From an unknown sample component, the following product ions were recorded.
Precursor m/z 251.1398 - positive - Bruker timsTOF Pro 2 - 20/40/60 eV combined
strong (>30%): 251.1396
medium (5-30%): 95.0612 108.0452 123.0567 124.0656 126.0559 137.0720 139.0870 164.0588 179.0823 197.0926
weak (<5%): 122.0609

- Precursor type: [M+H]+
- Formula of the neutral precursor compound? C13H18N2O3
- SMILES: COc1ccc(N(C)C(=O)COCC2CC2)cn1
